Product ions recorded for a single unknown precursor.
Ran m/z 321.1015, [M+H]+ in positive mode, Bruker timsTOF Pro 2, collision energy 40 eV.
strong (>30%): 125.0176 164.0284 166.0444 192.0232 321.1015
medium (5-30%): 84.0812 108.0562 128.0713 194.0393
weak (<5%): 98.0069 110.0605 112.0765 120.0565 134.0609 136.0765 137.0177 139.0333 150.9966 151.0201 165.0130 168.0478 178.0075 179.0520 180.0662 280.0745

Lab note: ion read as [M+H]+, so M = 321.1015 - 1.0073 = 320.0942 Da.
We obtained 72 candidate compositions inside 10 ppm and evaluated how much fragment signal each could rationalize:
C14H16N4O3S -0.3 ppm, 99%
C13H18ClFN2O4 +1.0 ppm, 94%
C12H18FN2O5P +1.5 ppm, 96%
C11H14F2N4O5 +3.1 ppm, 88%
Fragment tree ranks C14H16N4O3S first (-0.3 ppm, RDBE 9).
Fragment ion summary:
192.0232 C8H6N3OS+, loss of C6H11NO2
166.0444 C7H8N3S+, loss of C7H9NO3
164.0284 C7H6N3S+, loss of C7H11NO3
125.0176 C5H5N2S+, loss of C9H12N2O3
84.0812 C5H10N+, loss of C9H7N3O3S; tetrahydropyridinium (piperidine type)
The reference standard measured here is 1-[2-(1-methyl-1H-pyrazol-4-yl)-1,3-thiazole-5-carbonyl]piperidine-3-carboxylic acid, C14H16N4O3S, n1cc(C(=O)N2CCCC(C(=O)O)C2)sc1-c1cnn(C)c1.
